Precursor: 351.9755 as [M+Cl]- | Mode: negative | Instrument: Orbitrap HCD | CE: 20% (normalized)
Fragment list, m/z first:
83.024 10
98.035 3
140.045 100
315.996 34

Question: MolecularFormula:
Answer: C11H12ClN3O2S2
Question: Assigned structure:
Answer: S1C(NC(C)=O)=NN(C(C)=O)C1(C)c1ccc(Cl)s1
